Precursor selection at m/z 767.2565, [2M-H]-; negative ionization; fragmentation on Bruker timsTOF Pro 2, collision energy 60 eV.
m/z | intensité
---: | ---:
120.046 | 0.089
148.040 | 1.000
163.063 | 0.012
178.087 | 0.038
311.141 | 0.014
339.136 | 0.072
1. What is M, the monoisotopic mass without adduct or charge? 384.1321
2. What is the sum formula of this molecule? C20H20N2O6
3. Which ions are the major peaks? 339.136 C19H19N2O4-, 178.087 C10H12NO2-, 148.040 C8H6NO2-, 120.046 C7H6NO-
4. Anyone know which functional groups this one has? carboxylic acid; amide; lactam; methoxy; benzene ring
5. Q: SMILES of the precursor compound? C(CN1C(=O)COc2ccccc21)C(=O)NCc1ccc(OC)c(C(=O)O)c1
